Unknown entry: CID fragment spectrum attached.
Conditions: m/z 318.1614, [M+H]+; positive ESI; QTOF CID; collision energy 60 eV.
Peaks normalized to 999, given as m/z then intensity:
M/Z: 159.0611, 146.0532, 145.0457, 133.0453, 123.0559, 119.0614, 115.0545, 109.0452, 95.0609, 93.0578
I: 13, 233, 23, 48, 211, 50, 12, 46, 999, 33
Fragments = 146.0532 C10H7F+, 133.0453 C9H6F+, 109.0452 C7H6F+, 95.0609 C5H7N2+, 93.0578 C6H7N+
Diagnostic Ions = 109.0452 = fluorobenzyl
Formula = C17H20FN3O2
Smiles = Cc1cc(CC(=O)NCC2CCOC2c2ccc(F)cc2)n[nH]1
